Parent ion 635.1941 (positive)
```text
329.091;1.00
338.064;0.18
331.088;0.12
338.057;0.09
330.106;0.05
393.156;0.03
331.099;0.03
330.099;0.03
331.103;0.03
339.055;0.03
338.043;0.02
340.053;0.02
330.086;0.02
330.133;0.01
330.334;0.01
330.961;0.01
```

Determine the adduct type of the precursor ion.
[2M+Na]+
Formula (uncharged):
C15H18N2O3S
Instrument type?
Bruker timsTOF Pro 2
CE:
40 eV
CCS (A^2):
251.9
